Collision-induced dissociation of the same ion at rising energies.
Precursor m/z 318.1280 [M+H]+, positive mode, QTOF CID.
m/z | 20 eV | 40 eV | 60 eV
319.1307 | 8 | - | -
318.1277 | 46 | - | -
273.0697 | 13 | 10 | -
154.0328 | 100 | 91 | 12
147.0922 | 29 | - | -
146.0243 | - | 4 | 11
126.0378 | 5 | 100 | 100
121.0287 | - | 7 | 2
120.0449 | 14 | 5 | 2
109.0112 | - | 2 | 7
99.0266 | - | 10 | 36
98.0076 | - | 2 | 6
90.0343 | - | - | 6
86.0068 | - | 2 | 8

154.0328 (C7H8NOS+) dominates at low energy and 126.0378 (C6H8NS+) at high energy.
Fragments: 273.0697 C14H13N2O2S+; 154.0328 C7H8NOS+; 147.0922 C9H11N2+; 146.0243 C8H4NO2+; 126.0378 C6H8NS+; 120.0449 C7H6NO+
Formula: C16H19N3O2S
Smiles: CCNC(=O)c1ccc(NC(=O)c2ncsc2C(C)C)cc1
